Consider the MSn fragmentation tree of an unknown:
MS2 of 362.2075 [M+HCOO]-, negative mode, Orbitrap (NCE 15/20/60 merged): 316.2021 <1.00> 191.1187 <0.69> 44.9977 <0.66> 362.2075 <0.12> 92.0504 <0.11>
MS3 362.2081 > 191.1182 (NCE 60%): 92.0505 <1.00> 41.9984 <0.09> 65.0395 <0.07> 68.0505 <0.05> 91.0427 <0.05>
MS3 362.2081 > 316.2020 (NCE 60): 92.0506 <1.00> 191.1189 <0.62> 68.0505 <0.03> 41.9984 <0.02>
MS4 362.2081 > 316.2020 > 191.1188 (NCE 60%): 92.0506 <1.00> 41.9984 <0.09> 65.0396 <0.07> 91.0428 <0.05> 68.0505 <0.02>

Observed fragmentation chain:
C19H28N3O4- -(C8H13NO3)-> C11H15N2O-
C19H28N3O4- -(CH2O2)-> C18H26N3O2- -(C7H11NO)-> C11H15N2O-
FORMULA	C18H27N3O2
SMILES	CCCCNC(=O)c1cccc(NC(=O)NC2CCCCC2)c1
